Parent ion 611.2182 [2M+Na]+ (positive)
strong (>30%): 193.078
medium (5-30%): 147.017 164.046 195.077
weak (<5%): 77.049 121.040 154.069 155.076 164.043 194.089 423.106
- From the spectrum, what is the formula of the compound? C13H18N4O2S
- Peak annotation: 193.078 C8H14N2NaS+; 154.069 C8H12NS+; 147.017 C5H4N2NaO2+
- Rings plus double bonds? 7
- SMILES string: Cc1cc(NC(=O)NC(C)(C)c2nc(C)c(C)s2)no1
- Instrument: Bruker timsTOF Pro 2
- CE: 60 eV
- Collision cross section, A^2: 260.8
